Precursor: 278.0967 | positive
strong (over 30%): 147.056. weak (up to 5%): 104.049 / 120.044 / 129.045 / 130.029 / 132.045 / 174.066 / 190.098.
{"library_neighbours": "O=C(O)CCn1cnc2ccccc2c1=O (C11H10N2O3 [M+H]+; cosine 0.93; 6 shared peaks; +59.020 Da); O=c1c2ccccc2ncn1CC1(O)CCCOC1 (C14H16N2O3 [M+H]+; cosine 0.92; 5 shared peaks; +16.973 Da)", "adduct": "[M+H]+", "formula": "C13H15N3O2S", "fragments": "190.098 C10H12N3O+; 147.056 C8H7N2O+", "groups": "amide; thioether; benzene ring; pyrimidine", "smiles": "CSCC(=O)N(C)Cc1nc2ccccc2c(=O)[nH]1", "instrument": "Bruker timsTOF Pro 2", "collision_energy": "40 eV", "ccs": "160.4"}
